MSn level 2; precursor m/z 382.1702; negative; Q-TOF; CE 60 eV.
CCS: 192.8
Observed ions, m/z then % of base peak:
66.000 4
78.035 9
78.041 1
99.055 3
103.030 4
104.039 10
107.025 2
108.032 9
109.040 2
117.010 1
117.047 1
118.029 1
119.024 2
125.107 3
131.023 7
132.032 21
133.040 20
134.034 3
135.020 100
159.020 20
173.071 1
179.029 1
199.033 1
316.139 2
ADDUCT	[M-H]-
FRAGMENTS	159.020 C8H3N2O2-, 135.020 C6H3N2O2-, 133.040 C7H5N2O-, 103.030 C6H3N2-, 78.035 C5H4N-
FORMULA	C17H23F2N5O3
GROUPS	urea, pyridine, piperidine
SMILES	O=C(Nc1cccnc1OCC(F)F)N1CCC(N2CCCNC2=O)CC1
